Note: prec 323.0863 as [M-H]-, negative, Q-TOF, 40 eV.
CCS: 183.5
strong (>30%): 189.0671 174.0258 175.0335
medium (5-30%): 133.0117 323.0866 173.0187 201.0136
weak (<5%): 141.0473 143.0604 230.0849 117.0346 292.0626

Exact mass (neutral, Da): 324.0932. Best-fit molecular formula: C18H16N2O2S. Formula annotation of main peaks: 201.0136 C10H5N2OS-; 175.0335 C9H7N2S-; 174.0258 C9H6N2S-; 173.0187 C9H5N2S-. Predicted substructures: amide; methoxy; benzene ring; thiazole. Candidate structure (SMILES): COC(C(=O)Nc1nc(-c2ccccc2)cs1)c1ccccc1. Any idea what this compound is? 2-methoxy-2-phenyl-N-(4-phenyl-1,3-thiazol-2-yl)acetamide.
